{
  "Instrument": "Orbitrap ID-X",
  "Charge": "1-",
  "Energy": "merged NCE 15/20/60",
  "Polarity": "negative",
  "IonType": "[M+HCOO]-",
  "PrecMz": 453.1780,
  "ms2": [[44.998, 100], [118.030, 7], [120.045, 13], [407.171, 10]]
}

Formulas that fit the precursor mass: C22H24N4O4 (+0.1 ppm), C11H29FN6O7S (-1.1 ppm), C16H31F3O6S (+1.1 ppm), C15H24N10O2S (-1.6 ppm), C20H29N2O5P (-3.9 ppm); 64 CHNOPSFCl formulas within 5 ppm. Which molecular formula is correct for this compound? C22H24N4O4. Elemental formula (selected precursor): C23H25N4O6-. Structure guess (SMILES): COc1nn(C)cc1C(=O)NCC(=O)NCc1ccc(OCc2ccccc2)cc1.
